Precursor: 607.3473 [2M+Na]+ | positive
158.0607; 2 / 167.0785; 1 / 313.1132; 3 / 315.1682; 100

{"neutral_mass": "292.1787", "formula": "C16H24N2O3", "fragments": "315.1682 C16H24N2NaO3+", "groups": "methoxy, urea, benzene ring", "smiles": "C1CCC(CNC(=O)NC(C)(C)c2ccccc2OC)O1", "instrument": "Bruker timsTOF Pro 2", "collision_energy": "20/40/60 eV combined", "ccs": "239.2"}
